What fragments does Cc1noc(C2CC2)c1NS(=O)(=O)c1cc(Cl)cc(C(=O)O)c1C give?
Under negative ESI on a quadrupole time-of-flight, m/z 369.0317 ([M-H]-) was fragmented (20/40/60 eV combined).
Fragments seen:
**LARGE** 201.035
**MEDIUM** 96.046,133.030,137.072,169.006,188.978,220.053,232.968,325.041,369.031
**SMALL** 85.030,89.040,153.002
CCS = 175.5
